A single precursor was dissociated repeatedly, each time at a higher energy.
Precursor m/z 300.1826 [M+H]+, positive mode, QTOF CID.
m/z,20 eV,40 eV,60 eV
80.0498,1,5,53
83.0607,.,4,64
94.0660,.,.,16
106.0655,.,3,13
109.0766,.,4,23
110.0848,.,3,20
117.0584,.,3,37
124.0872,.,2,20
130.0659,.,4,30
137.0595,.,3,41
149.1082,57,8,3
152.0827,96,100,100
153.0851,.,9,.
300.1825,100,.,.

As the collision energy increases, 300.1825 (C16H22N5O+) gives way to 152.0827 (C7H10N3O+) as the dominant ion.
Note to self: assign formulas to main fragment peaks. 152.0827 C7H10N3O+, 149.1082 C9H13N2+, 137.0595 C6H7N3O+, 130.0659 C9H8N+, 124.0872 C6H10N3+, 117.0584 C8H7N+, 110.0848 C6H10N2+, 109.0766 C6H9N2+. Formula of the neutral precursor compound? C16H21N5O. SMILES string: Cc1nn(C)c(C)c1NC(=O)N1CCCC1c1cccnc1.
